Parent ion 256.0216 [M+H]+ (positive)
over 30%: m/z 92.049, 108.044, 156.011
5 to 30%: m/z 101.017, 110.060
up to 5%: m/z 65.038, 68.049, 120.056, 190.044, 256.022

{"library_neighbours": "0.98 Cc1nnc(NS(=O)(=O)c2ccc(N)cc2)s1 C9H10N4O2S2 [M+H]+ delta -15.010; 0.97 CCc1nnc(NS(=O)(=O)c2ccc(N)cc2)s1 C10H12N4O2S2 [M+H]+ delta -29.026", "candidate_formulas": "C8H9Cl2F2N3 (+0.6 ppm), C9H9N3O2S2 (+2.8 ppm), C6H5ClF3N5O (+3.3 ppm), C5H5F3N5O2P (+4.0 ppm); 15 CHNOPSFCl formulas within 5 ppm", "formula": "C9H9N3O2S2", "fragments": "156.011 C6H6NO2S+; 101.017 C3H5N2S+; 92.049 C6H6N+", "rdbe": "7", "class": "Benzene and substituted derivatives / Benzenesulfonamides", "name": "sulfathiazole", "smiles": "Nc1ccc(S(=O)(=O)Nc2nccs2)cc1", "instrument": "Orbitrap ID-X", "collision_energy": "NCE 30"}
